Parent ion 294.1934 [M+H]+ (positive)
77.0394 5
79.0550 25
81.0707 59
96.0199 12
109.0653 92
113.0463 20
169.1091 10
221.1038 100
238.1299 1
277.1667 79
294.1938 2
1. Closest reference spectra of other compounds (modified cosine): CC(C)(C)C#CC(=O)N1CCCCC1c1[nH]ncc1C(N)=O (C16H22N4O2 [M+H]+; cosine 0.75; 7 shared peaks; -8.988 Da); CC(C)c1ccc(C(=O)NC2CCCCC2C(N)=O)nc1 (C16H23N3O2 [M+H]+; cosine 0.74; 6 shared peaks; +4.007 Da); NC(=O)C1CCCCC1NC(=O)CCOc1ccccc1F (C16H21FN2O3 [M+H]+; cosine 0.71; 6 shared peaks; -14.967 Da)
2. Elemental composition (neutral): C14H23N5O2
3. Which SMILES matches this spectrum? CC(C)(C)n1cnc(C(=O)NC2CCCCC2C(N)=O)n1
4. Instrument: Bruker timsTOF Pro 2
5. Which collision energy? stepped 20/40/60 eV
6. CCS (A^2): 174.5
